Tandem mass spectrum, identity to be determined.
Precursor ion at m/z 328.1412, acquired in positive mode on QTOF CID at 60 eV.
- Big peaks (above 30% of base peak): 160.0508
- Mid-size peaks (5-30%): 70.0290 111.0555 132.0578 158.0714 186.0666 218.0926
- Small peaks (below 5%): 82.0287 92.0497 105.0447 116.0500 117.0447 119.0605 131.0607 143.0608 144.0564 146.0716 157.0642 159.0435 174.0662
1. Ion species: [M+H]+
2. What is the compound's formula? C16H17N5O3
3. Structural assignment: COCCn1c(NC(=O)c2cc(OC)ncn2)nc2ccccc21
